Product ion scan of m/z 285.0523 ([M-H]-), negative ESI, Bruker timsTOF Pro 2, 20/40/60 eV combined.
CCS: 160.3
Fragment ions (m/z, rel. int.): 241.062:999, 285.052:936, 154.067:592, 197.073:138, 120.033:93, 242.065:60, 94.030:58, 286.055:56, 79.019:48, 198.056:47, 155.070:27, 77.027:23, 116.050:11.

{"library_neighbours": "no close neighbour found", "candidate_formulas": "C14H10N2O5 (+2.1 ppm), C9H11ClN6O3 (+5.1 ppm), C6H13Cl2FN8 (-10.0 ppm); 47 CHNOPSFCl formulas within 10 ppm", "formula": "C14H10N2O5", "fragments": "241.062 C13H9N2O3-; 197.073 C12H9N2O-; 120.033 C6H4N2O-", "neutral_losses": "CO2 (carbon dioxide) to 241.062", "smiles": "c1(C)oc2[nH]c(=O)n(-c3ccccc3)c(=O)c2c1C(=O)O"}
